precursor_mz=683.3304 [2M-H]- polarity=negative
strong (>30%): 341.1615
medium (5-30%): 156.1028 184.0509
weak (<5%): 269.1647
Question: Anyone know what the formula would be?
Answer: C18H22N4O3
Question: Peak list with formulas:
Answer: 341.1615 C18H21N4O3-; 184.0509 C10H6N3O-; 156.1028 C8H14NO2-
Question: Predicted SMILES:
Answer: C1CCN(C(=O)Cn2cc(-c3ccccc3)nn2)C(CCC(=O)O)C1
Question: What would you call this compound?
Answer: 3-{1-[2-(4-phenyl-1H-1,2,3-triazol-1-yl)acetyl]piperidin-2-yl}propanoic acid
Question: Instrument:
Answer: Bruker timsTOF Pro 2
Question: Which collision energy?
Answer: 20/40/60 eV combined
Question: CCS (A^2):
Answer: 256.1
